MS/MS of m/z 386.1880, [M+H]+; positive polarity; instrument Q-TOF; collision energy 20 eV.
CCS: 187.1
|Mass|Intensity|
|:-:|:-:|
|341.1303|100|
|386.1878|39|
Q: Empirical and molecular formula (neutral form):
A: C21H24FN3O3
Q: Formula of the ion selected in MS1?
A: C21H25FN3O3+
Q: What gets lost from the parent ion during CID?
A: C2H7N (dimethylamine or ethylamine) to 341.1303
Q: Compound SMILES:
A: N(CC)C(=O)c1ccc(C)c(NC(=O)c2cc(F)cc(N3CCOCC3)c2)c1
Q: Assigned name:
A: N-[5-(ethylcarbamoyl)-2-methylphenyl]-3-fluoro-5-(morpholin-4-yl)benzamide
